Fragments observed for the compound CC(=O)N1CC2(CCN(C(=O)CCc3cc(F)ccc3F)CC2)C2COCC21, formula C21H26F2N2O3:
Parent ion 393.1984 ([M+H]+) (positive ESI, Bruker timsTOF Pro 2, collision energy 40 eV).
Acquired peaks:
dominant (over 30%): 225.1599 183.1491
intermediate (5 to 30%): 141.0514 351.1899 166.1227 393.1976
minor (up to 5%): 122.0978 127.0359 140.1077 154.1236 148.1123 96.0823
